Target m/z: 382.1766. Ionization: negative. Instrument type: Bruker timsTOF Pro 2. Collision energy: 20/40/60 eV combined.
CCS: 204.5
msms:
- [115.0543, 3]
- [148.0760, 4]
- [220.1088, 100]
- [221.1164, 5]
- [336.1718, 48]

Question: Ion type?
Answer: [M+HCOO]-
Question: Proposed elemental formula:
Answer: C20H23N3O2
Question: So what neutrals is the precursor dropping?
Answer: CH2O2 (formic acid from the adduct) to 336.1718
Question: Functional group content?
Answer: urea; benzene ring; pyridine
Question: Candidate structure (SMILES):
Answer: O=C(NCc1ccnc(OCC2CC2)c1)NC1Cc2ccccc2C1
Question: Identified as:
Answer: 1-{[2-(cyclopropylmethoxy)pyridin-4-yl]methyl}-3-(2,3-dihydro-1H-inden-2-yl)urea
